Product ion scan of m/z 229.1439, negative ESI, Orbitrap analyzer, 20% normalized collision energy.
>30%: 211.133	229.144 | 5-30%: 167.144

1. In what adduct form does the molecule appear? [M-H]-
2. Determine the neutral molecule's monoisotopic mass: 230.1518
3. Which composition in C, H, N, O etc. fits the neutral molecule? C12H22O4
4. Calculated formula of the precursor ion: C12H21O4-
5. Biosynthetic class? Fatty acids; Fatty Acids and Conjugates
6. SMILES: O=C(O)CCCCCCCCCCC(=O)O
7. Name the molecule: Dodecanedioic acid
8. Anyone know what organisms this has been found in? Phaseolus vulgaris, Homo sapiens
